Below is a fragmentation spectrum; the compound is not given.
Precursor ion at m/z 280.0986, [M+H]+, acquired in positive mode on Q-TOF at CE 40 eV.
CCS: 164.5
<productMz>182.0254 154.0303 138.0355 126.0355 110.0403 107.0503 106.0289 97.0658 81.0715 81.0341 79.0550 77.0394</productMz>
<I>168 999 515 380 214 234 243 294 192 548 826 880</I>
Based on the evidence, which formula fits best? C14H14FNO4. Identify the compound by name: 3-fluoro-4-{7-oxabicyclo[2.2.1]heptane-2-amido}benzoic acid. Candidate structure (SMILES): O=C(O)c1ccc(NC(=O)C2CC3CCC2O3)c(F)c1.
